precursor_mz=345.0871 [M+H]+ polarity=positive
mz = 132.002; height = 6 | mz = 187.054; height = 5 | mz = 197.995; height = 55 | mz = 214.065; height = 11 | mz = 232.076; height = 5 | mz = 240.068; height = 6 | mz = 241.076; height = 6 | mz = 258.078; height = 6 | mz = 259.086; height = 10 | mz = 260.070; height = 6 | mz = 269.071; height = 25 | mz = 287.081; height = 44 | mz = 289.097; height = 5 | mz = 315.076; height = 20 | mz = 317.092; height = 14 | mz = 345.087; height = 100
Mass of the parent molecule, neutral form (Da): 344.0797. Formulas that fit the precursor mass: C20H12N2O4 (+0.3 ppm), C11H21ClN2O6S (-3.1 ppm), C14H13N6O3P (+3.3 ppm), C19H17ClO4 (-5.0 ppm); 57 CHNOPSFCl formulas within 5 ppm. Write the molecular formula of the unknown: C20H12N2O4. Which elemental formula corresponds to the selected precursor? C20H13N2O4+. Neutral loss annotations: CH2O (formaldehyde) to 315.076. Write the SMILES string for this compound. N#Cc1c(-c2ccc3c(c2)OCO3)c2c([nH]c1=O)-c1ccccc1OC2. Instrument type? Orbitrap ID-X, MSn scans merged into one pseudo-MS2. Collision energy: NCE 20/40/45/60 merged.
